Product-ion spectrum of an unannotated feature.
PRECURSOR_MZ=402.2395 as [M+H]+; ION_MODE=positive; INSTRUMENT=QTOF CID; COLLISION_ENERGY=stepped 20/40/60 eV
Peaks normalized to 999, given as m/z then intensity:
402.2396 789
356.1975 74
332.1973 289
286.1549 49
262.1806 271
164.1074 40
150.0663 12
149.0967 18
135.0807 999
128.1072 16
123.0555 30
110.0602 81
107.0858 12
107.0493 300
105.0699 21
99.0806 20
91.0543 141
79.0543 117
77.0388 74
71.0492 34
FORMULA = C22H31N3O4
SMILES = CCOc1cccc(CN2CCC(OCC)(c3nc(C4CCCO4)no3)CC2)c1
